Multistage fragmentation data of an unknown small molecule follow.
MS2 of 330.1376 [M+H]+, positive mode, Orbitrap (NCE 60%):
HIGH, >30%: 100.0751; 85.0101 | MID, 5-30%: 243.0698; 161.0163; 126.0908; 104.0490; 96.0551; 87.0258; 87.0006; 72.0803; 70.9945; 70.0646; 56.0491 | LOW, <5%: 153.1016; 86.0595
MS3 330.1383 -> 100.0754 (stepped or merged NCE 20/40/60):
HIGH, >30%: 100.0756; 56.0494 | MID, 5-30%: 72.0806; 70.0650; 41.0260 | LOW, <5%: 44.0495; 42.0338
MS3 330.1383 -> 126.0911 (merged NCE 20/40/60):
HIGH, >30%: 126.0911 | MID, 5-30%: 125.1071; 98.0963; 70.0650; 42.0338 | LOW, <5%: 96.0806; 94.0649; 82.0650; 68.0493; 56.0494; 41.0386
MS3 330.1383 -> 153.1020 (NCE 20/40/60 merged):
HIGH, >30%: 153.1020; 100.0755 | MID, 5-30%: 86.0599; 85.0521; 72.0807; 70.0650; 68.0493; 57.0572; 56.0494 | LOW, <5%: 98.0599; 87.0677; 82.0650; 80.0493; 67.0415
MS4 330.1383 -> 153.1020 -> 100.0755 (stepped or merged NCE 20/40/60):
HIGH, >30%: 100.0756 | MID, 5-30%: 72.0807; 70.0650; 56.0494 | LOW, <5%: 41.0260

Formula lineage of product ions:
C16H20N5OS+ -(C11H10N4S)-> C5H10NO+
C16H20N5OS+ -(C9H8N4S)-> C7H12NO+
Formula	C16H19N5OS
Smiles	c1cccc(-c2nnc3sc(CCCN4CCOCC4)nn23)c1
